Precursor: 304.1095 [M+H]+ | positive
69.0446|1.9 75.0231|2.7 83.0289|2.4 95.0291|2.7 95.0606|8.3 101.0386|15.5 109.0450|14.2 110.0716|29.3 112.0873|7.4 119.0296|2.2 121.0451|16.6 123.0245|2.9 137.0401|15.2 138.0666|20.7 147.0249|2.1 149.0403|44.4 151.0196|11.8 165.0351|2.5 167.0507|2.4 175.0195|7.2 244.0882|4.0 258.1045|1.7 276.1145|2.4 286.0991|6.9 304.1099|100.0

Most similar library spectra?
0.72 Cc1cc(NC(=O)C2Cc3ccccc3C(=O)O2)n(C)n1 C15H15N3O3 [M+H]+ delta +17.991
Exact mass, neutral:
303.1019
Candidate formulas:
C15H14FN3O3 (+1.0 ppm), C15H17ClF3N (+6.8 ppm), C13H14ClN7 (+7.6 ppm); 47 CHNOPSFCl formulas within 10 ppm
Formula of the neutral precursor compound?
C15H14FN3O3
Main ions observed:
149.0403 C9H6FO+, 138.0666 C6H8N3O+, 110.0716 C5H8N3+
double_bond_equivalents:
10
Structure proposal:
Cc1n[nH]c(C)c1NC(=O)C1Cc2ccc(F)cc2C(=O)O1
Proper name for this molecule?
N-(3,5-dimethyl-1H-pyrazol-4-yl)-7-fluoro-1-oxo-3,4-dihydro-1H-2-benzopyran-3-carboxamide
Which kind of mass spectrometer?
Bruker timsTOF Pro 2
Energy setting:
20/40/60 eV combined
Collision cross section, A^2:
174.7
